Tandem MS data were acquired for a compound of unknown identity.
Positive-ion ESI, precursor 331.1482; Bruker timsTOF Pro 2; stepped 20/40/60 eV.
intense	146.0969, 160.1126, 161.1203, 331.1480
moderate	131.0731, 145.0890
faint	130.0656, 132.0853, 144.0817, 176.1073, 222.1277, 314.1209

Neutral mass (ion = [M+H]+): 331.1482 - 1.0073 = 330.1409 Da.
formula_candidates=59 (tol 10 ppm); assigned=C18H22N2O2S; error=+2.2 ppm; rdbe=9
The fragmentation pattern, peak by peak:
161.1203 C11H15N+, loss of C7H8NO2S
160.1126 C11H14N+, loss of C7H9NO2S
146.0969 C10H12N+, loss of C8H11NO2S
145.0890 C10H11N+, loss of C8H12NO2S
144.0817 C10H10N+, loss of C8H13NO2S
131.0731 C9H9N+, loss of C9H14NO2S
Pieces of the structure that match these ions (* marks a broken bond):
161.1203 *N1CCCc2c(C)cc(C)cc21
160.1126 *N1CCCc2c(C)cc(C)cc21
The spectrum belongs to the C18H22N2O2S compound Cc1cc(C)c2c(c1)N(Cc1ccccc1S(N)(=O)=O)CCC2.
